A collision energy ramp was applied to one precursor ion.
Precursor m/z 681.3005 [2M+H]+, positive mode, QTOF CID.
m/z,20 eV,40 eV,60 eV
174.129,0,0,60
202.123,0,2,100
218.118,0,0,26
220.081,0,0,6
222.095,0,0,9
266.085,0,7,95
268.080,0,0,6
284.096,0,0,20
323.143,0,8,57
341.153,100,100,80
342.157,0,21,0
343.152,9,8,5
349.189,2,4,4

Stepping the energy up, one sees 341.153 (C16H25N2O4S+) lose its lead to 202.123 (C13H16NO+).
Give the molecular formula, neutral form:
C16H24N2O4S
Translate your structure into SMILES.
CC(O)CNS(=O)(=O)c1ccc(C(=O)N2CCCCCC2)cc1
